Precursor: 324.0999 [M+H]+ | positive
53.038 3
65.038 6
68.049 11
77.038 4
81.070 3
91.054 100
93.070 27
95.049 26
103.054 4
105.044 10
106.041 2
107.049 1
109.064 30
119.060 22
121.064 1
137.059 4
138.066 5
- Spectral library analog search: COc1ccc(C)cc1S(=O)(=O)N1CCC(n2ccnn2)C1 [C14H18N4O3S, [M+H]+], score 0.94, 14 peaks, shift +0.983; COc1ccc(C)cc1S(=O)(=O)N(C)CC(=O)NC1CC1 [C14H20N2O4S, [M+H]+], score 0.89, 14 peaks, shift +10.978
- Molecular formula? C14H17N3O4S
- Can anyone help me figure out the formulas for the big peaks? 138.066 C6H8N3O+; 109.064 C7H9O+; 105.044 C6H5N2+; 103.054 C8H7+; 93.070 C7H9+; 91.054 C7H7+; 77.038 C6H5+; 68.049 C4H6N+
- Please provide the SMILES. COc1ccc(C)cc1S(=O)(=O)N1CCC(c2ncon2)C1
- Instrument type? Orbitrap ID-X
- Collision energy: NCE 60%
